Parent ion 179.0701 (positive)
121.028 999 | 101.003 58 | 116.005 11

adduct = [M+H]+
formula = C10H10O3
smiles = O=C(O)c1ccccc1OC1CC1
name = 2-CYCLOPROPOXYBENZOIC ACID
instrument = Orbitrap ID-X
collision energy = 20% (normalized)
